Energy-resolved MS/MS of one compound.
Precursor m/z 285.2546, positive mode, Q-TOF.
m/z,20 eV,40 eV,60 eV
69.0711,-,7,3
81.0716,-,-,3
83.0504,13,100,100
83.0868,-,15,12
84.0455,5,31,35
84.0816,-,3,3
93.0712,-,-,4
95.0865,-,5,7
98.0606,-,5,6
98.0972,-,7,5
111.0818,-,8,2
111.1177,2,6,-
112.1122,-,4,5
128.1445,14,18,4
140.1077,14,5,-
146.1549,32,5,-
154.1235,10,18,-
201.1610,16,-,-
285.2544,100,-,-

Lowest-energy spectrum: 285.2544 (C16H33N2O2+) on top. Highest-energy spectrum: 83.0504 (C5H7O+) on top.
Question: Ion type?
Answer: [M+H]+
Question: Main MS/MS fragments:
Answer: 201.1610 C10H21N2O2+; 154.1235 C9H16NO+; 146.1549 C8H20NO+; 140.1077 C8H14NO+; 128.1445 C8H18N+; 84.0455 C4H6NO+; 83.0868 C6H11+; 83.0504 C5H7O+
Question: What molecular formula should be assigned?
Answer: C16H32N2O2
Question: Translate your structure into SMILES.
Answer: CC(C)CC(CCO)CNC(=O)N1CC(C)(C)C1(C)C
Question: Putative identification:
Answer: N-[4-hydroxy-2-(2-methylpropyl)butyl]-2,2,3,3-tetramethylazetidine-1-carboxamide
